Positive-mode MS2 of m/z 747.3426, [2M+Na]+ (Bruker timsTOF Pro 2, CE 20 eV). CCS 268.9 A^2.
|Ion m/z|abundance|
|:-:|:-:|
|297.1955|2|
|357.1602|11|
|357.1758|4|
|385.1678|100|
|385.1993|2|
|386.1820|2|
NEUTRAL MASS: 362.1776
FORMULA: C18H26N4O2S
PRECURSOR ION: C36H52N8NaO4S2+
